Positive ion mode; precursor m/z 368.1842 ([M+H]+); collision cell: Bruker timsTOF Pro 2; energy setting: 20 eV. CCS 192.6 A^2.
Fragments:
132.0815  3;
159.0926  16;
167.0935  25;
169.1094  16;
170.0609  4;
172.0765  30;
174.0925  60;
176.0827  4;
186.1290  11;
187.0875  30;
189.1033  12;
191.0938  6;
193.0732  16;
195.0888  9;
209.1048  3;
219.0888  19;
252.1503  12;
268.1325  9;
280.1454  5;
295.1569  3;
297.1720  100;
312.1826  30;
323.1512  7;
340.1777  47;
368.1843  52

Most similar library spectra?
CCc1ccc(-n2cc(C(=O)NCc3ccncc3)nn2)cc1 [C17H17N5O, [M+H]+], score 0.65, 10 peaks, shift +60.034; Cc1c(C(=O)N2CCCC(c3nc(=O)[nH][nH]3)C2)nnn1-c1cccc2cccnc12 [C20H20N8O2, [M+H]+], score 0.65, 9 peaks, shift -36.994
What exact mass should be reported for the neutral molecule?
367.1757
Determine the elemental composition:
C18H21N7O2
Major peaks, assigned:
195.0888 C8H11N4O2+; 193.0732 C8H9N4O2+; 169.1094 C7H13N4O+; 167.0935 C7H11N4O+
Which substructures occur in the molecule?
amide; benzene ring; piperidine
Candidate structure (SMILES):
CCc1ccccc1-n1cc(C(=O)N2CCCC(c3nc(=O)[nH][nH]3)C2)nn1
Name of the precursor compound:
5-{1-[1-(2-ethylphenyl)-1H-1,2,3-triazole-4-carbonyl]piperidin-3-yl}-2,3-dihydro-1H-1,2,4-triazol-3-one
